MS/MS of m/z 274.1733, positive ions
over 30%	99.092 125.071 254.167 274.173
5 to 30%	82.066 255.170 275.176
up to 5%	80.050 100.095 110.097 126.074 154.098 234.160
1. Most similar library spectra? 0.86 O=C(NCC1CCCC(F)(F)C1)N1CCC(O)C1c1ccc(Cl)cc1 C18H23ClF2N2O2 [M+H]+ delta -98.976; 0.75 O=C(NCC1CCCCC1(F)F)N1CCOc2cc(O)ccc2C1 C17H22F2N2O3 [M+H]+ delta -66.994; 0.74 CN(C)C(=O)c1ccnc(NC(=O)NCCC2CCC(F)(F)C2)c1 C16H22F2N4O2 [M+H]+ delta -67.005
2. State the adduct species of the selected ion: [M+H]+
3. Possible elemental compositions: C8H19N9O2 (-0.5 ppm), C10H22F3N3O2 (-1.4 ppm), C13H21F2N3O (+2.8 ppm), C13H24FN3S (-5.4 ppm), C6H18F3N9 (+8.4 ppm); 7 CHNOPSFCl formulas within 10 ppm
4. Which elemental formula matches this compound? C13H21F2N3O
5. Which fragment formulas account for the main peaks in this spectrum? 254.167 C13H21FN3O+; 125.071 C6H9N2O+; 99.092 C5H11N2+
6. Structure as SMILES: O=C(NCCC1CCCC1(F)F)N1CC2CC1CN2
7. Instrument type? Bruker timsTOF Pro 2
8. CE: 20 eV
9. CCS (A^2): 161.1
